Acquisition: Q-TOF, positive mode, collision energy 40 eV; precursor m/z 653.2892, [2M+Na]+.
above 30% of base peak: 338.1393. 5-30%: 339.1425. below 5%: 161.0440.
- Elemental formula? C16H18FN5O
